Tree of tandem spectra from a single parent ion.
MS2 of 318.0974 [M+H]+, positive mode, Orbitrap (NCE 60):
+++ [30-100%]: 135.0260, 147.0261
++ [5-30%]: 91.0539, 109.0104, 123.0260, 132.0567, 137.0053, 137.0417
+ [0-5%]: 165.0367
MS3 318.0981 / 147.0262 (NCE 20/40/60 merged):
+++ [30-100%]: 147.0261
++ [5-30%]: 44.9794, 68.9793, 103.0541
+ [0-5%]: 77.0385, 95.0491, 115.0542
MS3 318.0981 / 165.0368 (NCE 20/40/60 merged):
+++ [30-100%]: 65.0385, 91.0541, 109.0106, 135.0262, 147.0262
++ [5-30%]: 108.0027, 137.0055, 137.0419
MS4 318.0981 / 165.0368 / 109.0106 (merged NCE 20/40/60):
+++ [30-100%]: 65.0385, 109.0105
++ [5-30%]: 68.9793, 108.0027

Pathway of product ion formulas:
C17H20NOS2+, minus C8H13NOS gives C9H7S+
C17H20NOS2+, minus C8H11NS gives C9H9OS+, minus C3H4O gives C6H5S+
Give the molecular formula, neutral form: C17H19NOS2. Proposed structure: CCSc1ccccc1C(=O)NCC1(c2ccsc2)CC1.
